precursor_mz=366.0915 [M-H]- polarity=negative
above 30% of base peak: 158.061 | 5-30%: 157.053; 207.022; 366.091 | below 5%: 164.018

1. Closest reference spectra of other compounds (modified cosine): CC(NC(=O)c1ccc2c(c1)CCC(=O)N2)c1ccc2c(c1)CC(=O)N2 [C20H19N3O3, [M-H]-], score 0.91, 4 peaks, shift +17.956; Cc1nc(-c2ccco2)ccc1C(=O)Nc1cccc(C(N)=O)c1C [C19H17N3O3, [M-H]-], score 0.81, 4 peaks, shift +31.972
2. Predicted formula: C19H17N3O3S
3. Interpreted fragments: 207.022 C9H7N2O2S-; 158.061 C10H8NO-
4. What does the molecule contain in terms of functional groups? amide, lactam, benzene ring, thiophene
5. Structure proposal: Cc1oc(-c2cccs2)nc1C(=O)NC(C)c1ccc2c(c1)CC(=O)N2
6. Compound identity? 5-methyl-N-[1-(2-oxo-2,3-dihydro-1H-indol-5-yl)ethyl]-2-(thiophen-2-yl)-1,3-oxazole-4-carboxamide
7. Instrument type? Bruker timsTOF Pro 2
8. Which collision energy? 20/40/60 eV combined
9. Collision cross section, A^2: 204.2
